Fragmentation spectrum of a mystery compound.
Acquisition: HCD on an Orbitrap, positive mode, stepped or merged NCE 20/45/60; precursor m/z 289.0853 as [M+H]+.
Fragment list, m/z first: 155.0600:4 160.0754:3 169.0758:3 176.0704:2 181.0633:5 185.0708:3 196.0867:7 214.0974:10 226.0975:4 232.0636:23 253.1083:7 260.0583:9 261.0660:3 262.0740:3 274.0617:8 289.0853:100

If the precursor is [M+H]+, then M = 289.0853 - 1.0073 = 288.0780 Da.
Tolerance 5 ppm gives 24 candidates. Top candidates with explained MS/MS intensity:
C11H16N2O5S +0.1 ppm, 55%
C9H10F2N6O3 -0.8 ppm, 93%
C14H13ClN4O +0.8 ppm, 98%
C13H13N4O2P +1.4 ppm, 93%
C12H9FN6O2 +3.2 ppm, 61%
Since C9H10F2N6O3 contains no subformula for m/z 253.1083, and C14H13ClN4O yields C14H13N4O+, the latter is preferred.
Going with C14H13ClN4O here - most fragments fit it, +0.8 ppm off, RDBE 10.
Candidate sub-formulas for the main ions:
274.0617 C13H11ClN4O+, loss of a methyl radical (CH3)
260.0583 C13H11ClN3O+, loss of CH3N
253.1083 C14H13N4O+, loss of hydrogen chloride (ClH)
232.0636 C12H11ClN3+, loss of C2H3NO
196.0867 C12H10N3+, loss of C2H4ClNO
181.0633 C11H7N3+, loss of C3H7ClNO
155.0600 C10H7N2+, loss of C4H7ClN2O
Verdict: CN1c2ccc(C)cc2C(=O)N(C)c2cnc(Cl)nc21 (formula C14H13ClN4O).
